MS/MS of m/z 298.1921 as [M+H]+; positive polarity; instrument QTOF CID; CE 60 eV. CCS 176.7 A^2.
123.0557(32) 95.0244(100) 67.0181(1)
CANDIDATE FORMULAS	C15H24FN3O2 (-1.5 ppm), C18H23N3O (+2.4 ppm), C12H25F2N3O3 (-5.3 ppm), C14H29ClFNO2 (-7.6 ppm); 15 CHNOPSFCl formulas within 10 ppm
FORMULA	C18H23N3O
SMILES	CCn1ccc(C(=O)N2CCC(Cc3ccccc3)CC2)n1
NAME	4-benzyl-1-(1-ethyl-1H-pyrazole-3-carbonyl)piperidine
